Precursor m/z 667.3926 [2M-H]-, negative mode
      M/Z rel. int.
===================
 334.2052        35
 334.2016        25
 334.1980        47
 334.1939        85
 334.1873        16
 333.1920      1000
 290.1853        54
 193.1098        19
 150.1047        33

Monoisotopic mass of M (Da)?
334.2005
Molecular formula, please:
C17H26N4O3
Annotated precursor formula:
C34H51N8O6-
Determine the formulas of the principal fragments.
333.1920 C17H25N4O3-; 150.1047 C8H12N3-
Enter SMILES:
C1C(c2cc(C(N)=O)[nH]n2)CCCN1C(=O)C(C)OC1CCCC1
What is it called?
3-{1-[2-(cyclopentyloxy)propanoyl]piperidin-3-yl}-1H-pyrazole-5-carboxamide
Instrument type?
Bruker timsTOF Pro 2
CE:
stepped 20/40/60 eV
CCS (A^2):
256.6
